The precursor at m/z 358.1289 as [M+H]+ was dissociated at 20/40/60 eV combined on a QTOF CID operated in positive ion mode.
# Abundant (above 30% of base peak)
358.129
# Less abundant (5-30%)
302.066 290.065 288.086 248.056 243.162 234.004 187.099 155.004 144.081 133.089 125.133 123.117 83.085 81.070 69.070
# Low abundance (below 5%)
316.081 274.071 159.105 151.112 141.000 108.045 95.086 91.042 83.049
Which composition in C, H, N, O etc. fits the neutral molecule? C17H21F2NO3S. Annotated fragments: 234.004 C8H6F2NO3S+, 187.099 C12H13NO+, 123.117 C9H15+, 81.070 C6H9+, 69.070 C5H9+. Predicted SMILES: FC(F)S(=O)(=O)c1ccc(NC(=O)C2C(C=C(C)C)C2(C)C)cc1.
